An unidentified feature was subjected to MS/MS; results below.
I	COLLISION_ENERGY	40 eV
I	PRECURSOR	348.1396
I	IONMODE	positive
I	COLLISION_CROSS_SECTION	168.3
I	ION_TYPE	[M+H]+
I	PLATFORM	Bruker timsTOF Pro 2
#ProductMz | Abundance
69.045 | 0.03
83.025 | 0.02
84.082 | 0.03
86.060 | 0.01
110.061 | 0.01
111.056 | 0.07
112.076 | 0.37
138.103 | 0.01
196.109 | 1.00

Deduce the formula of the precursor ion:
C12H17F3N7O2+
Assign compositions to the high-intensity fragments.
196.109 C9H14N3O2+, 112.076 C6H10NO+
How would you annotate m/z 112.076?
C6H10NO+
State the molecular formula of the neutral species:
C12H16F3N7O2
Q: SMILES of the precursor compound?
Cc1noc(C2CN(Cc3nnnn3CC(F)(F)F)CC(C)O2)n1
